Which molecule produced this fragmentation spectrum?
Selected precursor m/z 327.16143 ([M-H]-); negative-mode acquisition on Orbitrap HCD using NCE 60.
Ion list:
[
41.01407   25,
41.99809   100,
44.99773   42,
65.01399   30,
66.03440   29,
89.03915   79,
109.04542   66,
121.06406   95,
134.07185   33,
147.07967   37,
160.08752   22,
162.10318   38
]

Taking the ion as [M-H]-, the neutral mass is 327.16143 + 1.0073 = 328.1687 Da.
Got 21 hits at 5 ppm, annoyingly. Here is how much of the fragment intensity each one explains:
C11H18F2N10 +0.9 ppm, 76%
C13H24N6O2S +1.7 ppm, 89%
C18H21FN4O -3.8 ppm, 93%
m/z 109.04542 -> C7H6F- (from C18H21FN4O); no match within C13H24N6O2S.
The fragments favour C18H21FN4O (-3.8 ppm; RDBE 10).
Breaking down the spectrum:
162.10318 C9H12N3-, loss of C9H8FNO
147.07967 C8H9N3-, loss of C10H11FNO
134.07185 C7H8N3-, loss of C11H12FNO
121.06406 C6H7N3-, loss of C12H13FNO
109.04542 C7H6F-, loss of C11H14N4O
89.03915 C7H5-, loss of C11H15FN4O
41.99809 CNO-, loss of C17H20FN3; cyanate
Here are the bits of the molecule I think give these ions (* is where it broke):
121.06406 *C(*)c1n[nH]c(C2CC2)n1
109.04542 *c1cccc(C)c1F
89.03915 *c1cccc(C)c1*
Everything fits Cc1cccc(C(=O)N2CCCC(c3n[nH]c(C4CC4)n3)C2)c1F, a C18H21FN4O molecule.
